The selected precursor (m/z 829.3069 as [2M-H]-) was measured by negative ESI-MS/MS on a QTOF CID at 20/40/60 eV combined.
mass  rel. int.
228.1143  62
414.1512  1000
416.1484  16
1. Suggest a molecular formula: C21H25N3O4S
2. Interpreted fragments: 228.1143 C13H14N3O-
3. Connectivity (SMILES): O=C(c1cc2ccccc2[nH]1)N1CCN(C(=O)C2CC23CCS(=O)(=O)CC3)CC1
4. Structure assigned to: 1-[4-(1H-indole-2-carbonyl)piperazine-1-carbonyl]-6lambda6-thiaspiro[2.5]octane-6,6-dione
